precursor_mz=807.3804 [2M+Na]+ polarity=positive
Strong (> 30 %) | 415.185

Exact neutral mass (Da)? 392.1961. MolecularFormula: C21H24N6O2. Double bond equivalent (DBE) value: 13. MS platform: Bruker timsTOF Pro 2. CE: stepped 20/40/60 eV. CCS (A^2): 283.6.
